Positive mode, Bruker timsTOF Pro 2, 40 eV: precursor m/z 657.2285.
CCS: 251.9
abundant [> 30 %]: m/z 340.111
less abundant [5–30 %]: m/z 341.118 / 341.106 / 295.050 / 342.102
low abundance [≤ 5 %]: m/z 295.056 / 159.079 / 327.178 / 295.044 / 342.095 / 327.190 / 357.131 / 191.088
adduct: [2M+Na]+
formula: C16H19N3O2S
precursor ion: C32H38N6NaO4S2+
rdbe: 9
smiles: Cc1c(-c2ccccc2)[nH]c(SC(C)C(=O)N(C)C)nc1=O
